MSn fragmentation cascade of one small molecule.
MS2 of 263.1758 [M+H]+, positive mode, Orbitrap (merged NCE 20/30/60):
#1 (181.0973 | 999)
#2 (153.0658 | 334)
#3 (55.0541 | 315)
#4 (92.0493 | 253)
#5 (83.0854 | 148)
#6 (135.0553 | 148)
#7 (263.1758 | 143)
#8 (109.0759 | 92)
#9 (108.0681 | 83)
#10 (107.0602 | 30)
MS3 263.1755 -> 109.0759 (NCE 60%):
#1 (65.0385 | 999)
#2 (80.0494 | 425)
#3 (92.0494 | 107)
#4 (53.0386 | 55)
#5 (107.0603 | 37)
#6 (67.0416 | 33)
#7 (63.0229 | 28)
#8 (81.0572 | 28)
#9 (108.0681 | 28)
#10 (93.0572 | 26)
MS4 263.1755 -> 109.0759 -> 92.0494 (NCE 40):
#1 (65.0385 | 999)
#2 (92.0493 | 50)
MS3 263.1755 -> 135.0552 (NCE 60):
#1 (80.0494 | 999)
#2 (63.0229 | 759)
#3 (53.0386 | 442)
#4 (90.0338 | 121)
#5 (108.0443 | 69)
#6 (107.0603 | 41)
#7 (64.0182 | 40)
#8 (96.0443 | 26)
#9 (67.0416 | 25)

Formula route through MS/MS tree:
C15H23N2O2+ -(C9H14O2)-> C6H9N2+ -(H3N)-> C6H6N+
C15H23N2O2+ -(C8H16O)-> C7H7N2O+
Best-fit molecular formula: C15H22N2O2. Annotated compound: Ferrostatin-1. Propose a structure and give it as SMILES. C1CCCCC1Nc1ccc(C(=O)OCC)cc1N.
